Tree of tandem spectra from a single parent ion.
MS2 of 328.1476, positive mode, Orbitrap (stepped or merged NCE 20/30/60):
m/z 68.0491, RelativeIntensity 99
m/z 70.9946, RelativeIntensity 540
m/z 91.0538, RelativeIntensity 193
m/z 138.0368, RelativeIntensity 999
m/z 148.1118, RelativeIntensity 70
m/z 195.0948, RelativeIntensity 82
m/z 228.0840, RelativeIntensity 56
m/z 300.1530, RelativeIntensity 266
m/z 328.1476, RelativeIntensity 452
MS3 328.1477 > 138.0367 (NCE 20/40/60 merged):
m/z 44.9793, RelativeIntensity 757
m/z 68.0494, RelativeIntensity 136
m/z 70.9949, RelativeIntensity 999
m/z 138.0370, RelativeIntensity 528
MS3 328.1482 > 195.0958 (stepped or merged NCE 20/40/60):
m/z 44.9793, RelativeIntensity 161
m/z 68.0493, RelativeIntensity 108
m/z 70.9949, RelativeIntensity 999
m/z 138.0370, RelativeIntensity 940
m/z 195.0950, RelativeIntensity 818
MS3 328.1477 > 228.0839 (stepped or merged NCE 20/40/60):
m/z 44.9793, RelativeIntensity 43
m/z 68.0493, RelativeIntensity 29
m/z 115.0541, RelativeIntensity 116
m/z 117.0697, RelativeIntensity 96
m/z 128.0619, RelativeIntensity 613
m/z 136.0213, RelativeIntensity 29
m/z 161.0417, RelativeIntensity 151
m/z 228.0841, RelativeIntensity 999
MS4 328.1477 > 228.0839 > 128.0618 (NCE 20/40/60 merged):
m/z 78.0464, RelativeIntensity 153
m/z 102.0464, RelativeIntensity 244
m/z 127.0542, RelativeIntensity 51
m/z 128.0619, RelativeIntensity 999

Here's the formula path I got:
C18H22N3OS+ -(C11H14N2O)-> C7H8NS+
C18H22N3OS+ -(C8H7NO)-> C10H15N2S+
{"adduct": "[M+H]+", "formula": "C18H21N3OS", "smiles": "O=C1CN(Cc2csc(C3CC3)n2)CCN1Cc1ccccc1"}
